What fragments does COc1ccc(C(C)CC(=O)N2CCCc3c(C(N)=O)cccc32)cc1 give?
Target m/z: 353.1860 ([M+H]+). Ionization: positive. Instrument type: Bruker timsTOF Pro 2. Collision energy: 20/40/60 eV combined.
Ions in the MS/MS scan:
77.039: 8 = C6H5+; 79.055: 8 = C6H7+; 91.054: 4 = C7H7+; 103.055: 10 = C8H7+; 105.070: 27 = C8H9+; 106.067: 4 = C7H8N+; 120.057: 5 = C8H8O+; 134.097: 5 = C9H12N+; 135.081: 100 = C9H11O+; 177.103: 16 = C10H13N2O+; 203.082: 3 = C11H11N2O2+; 353.187: 22 = C21H25N2O3+
CCS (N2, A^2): 188.7
